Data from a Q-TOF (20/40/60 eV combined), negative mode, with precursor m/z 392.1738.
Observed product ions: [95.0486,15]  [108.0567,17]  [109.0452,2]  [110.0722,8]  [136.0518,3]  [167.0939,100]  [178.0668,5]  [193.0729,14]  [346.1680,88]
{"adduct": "[M+HCOO]-", "formula": "C17H22FN5O2", "smiles": "CNC(=O)Cn1nc(NC(=O)NC(C)c2ccc(C)c(F)c2)cc1C"}
